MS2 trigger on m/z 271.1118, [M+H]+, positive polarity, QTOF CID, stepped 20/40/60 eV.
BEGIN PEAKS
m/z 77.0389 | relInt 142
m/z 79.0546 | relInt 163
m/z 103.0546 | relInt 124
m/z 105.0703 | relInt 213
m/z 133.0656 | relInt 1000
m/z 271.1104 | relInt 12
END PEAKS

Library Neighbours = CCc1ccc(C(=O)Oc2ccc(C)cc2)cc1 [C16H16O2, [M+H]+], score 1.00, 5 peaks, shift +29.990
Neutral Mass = 270.1038
Formula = C12H18N2O3S
Smiles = CCc1ccc(C(=O)NCCNS(C)(=O)=O)cc1
Name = 4-ethyl-N-(2-methanesulfonamidoethyl)benzamide
